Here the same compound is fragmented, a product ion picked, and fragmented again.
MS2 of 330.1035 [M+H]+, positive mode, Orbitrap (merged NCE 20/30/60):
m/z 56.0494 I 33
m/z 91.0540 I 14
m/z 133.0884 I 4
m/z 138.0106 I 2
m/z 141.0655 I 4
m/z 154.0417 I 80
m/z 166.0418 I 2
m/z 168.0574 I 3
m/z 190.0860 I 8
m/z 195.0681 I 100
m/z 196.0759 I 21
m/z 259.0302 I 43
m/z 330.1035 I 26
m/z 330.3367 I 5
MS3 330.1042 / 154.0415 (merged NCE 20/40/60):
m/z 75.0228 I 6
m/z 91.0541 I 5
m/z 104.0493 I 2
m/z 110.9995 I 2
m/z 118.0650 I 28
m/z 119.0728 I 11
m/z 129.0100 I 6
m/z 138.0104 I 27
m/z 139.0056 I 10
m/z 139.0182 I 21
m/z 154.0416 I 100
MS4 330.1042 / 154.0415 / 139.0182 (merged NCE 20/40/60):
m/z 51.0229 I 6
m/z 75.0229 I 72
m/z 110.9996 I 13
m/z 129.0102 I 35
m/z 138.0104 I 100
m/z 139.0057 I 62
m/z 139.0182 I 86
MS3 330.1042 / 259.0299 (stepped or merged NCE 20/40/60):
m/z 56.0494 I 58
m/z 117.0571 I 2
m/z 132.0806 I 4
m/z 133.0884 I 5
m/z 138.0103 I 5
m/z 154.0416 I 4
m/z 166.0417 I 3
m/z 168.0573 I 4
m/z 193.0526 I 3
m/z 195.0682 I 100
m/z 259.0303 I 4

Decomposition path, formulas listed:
C14H21ClN3O2S+, minus C6H12N2O2S gives C8H9ClN+, minus CH3 gives C7H6ClN+
C14H21ClN3O2S+, minus C4H9N gives C10H12ClN2O2S+
1. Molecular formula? C14H20ClN3O2S
2. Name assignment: 1-(4-chlorophenyl)-4-(1-pyrrolidinylsulfonyl)piperazine
3. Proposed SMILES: O=S(=O)(N1CCCC1)N1CCN(c2ccc(Cl)cc2)CC1
